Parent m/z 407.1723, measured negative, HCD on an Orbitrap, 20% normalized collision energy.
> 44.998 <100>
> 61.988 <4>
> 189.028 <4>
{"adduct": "[M+HCOO]-", "formula": "C21H22N4O2", "smiles": "O=C(c1ccc(-n2cnnc2)cc1)N1CCC(C(O)c2ccccc2)CC1"}
